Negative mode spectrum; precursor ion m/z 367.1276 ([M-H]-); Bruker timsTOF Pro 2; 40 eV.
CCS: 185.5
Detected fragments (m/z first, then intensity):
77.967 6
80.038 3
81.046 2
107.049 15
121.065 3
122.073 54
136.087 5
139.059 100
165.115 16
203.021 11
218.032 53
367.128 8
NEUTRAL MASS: 368.1341
PRECURSOR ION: C16H23N4O2S2-
FORMULA: C16H24N4O2S2
GROUPS: tertiary amine, sulfonamide, piperazine, thiophene, imidazole
SMILES: c1cc(S(=O)(=O)N2CCN(C)C(c3ncc[nH]3)C2)sc1C(C)(C)C
